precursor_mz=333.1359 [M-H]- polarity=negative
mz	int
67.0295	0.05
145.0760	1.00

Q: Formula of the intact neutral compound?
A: C19H18N4O2
Q: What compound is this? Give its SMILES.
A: C(=O)(O)c1ccc(Nc2ccnc(Nc3cc(C)cc(C)c3)n2)cc1
Q: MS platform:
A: Orbitrap ID-X
Q: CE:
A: NCE 60%
